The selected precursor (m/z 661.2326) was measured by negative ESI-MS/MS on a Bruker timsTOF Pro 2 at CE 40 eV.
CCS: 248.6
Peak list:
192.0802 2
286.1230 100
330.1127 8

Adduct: [2M-H]-
Formula: C13H21N3O5S
Fragments: 330.1127 C13H20N3O5S-; 286.1230 C12H20N3O3S-
Smiles: NS(=O)(=O)NCC1CCCN(C(=O)C2(C(=O)O)CC=CC2)C1
Name: 1-{3-[(sulfamoylamino)methyl]piperidine-1-carbonyl}cyclopent-3-ene-1-carboxylic acid
